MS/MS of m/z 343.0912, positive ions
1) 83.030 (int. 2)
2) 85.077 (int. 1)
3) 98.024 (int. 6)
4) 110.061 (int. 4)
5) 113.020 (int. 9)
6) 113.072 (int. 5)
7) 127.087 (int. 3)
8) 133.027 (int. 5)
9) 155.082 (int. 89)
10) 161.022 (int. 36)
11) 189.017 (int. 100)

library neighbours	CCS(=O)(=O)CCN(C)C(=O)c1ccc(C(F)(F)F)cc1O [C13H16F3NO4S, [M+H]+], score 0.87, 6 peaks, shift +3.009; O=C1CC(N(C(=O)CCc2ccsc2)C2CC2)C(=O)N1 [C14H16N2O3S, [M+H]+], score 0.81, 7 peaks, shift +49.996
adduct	[M+H]+
candidate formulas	C15H13F3N2O4 (+3.5 ppm), C21H14N2OS (+3.6 ppm), C13H10F4N6O (-3.8 ppm), C23H12F2O (-5.0 ppm); 102 CHNOPSFCl formulas within 10 ppm
formula	C15H13F3N2O4
fragments	189.017 C8H4F3O2+; 161.022 C7H4F3O+; 133.027 C6H4F3+
name	N-cyclopropyl-N-(2,5-dioxopyrrolidin-3-yl)-2-hydroxy-4-(trifluoromethyl)benzamide
smiles	O=C1CC(N(C(=O)c2ccc(C(F)(F)F)cc2O)C2CC2)C(=O)N1
instrument	Bruker timsTOF Pro 2
collision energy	stepped 20/40/60 eV
ccs	236.6
